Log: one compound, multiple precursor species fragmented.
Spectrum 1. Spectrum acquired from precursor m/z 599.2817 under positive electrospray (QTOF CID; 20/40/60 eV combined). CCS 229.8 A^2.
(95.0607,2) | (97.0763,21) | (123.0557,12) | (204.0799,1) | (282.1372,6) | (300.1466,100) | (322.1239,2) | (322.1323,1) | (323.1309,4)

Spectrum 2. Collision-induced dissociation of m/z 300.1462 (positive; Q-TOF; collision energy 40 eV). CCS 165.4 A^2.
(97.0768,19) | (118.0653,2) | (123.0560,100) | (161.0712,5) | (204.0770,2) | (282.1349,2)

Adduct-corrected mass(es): 299.1372 from 599.2817 as [2M+H]+, 299.1389 from 300.1462 as [M+H]+.
Suggest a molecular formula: C15H17N5O2
For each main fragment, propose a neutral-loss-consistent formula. from the [2M+H]+ precursor, 300.1466 C15H18N5O2+, 282.1372 C15H16N5O+, 123.0557 C6H7N2O+, 97.0763 C5H9N2+
Structure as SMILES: Cc1nn(C)cc1C(=O)Nc1cccc(N2CCNC2=O)c1
Compound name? 1,3-dimethyl-N-[3-(2-oxoimidazolidin-1-yl)phenyl]-1H-pyrazole-4-carboxamide
